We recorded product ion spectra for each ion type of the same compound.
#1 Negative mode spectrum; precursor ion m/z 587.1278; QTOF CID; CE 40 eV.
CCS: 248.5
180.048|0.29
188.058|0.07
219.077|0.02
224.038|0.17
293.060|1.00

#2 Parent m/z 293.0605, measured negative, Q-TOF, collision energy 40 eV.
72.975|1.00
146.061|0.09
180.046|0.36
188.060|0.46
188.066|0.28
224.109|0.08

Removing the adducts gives 294.0675 from 587.1278 as [2M-H]-; 294.0678 from 293.0605 as [M-H]-.
{"formula": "C13H14N2O4S", "fragments": "from the [M-H]- precursor, 188.060 C10H8N2O2-, 146.061 C9H8NO-, 72.975 C2HOS-", "smiles": "OC(=O)c1cccc(CNC(=O)CN2CSCC2=O)c1"}
